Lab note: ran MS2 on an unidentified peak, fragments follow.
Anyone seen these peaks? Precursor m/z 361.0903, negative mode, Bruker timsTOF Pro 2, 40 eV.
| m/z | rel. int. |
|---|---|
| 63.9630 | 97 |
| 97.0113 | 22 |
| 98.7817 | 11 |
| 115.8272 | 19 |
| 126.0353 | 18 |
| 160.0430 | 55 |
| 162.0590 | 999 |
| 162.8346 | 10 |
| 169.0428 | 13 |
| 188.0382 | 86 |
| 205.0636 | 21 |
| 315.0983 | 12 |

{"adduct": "[M+HCOO]-", "precursor_ion": "C14H21N2O5S2-", "fragments": "188.0382 C7H10NO3S-; 162.0590 C6H12NO2S-; 160.0430 C6H10NO2S-; 63.9630 O2S-", "formula": "C13H20N2O3S2", "name": "1-[(1,1-dioxo-1lambda6-thian-4-yl)methyl]-3-[(3-methylthiophen-2-yl)methyl]urea", "smiles": "Cc1ccsc1CNC(=O)NCC1CCS(=O)(=O)CC1"}
